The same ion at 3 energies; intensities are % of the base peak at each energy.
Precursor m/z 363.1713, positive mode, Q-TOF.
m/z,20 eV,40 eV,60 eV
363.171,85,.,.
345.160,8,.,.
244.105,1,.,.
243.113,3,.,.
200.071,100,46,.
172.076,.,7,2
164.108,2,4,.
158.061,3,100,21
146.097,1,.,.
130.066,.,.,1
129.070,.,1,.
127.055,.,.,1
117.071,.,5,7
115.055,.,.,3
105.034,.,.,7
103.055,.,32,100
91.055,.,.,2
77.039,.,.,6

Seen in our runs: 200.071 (C12H10NO2+) tops the low-energy scan, 103.055 (C8H7+) tops the high-energy scan.
Q: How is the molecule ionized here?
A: [M+H]+
Q: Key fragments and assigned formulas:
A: 200.071 C12H10NO2+, 158.061 C10H8NO+, 103.055 C8H7+
Q: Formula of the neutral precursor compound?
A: C22H22N2O3
Q: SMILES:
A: O=C(CCc1ncc(-c2ccccc2)o1)N1CCOC(c2ccccc2)C1
Q: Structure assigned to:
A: 3-(5-phenyl-1,3-oxazol-2-yl)-1-(2-phenylmorpholin-4-yl)propan-1-one
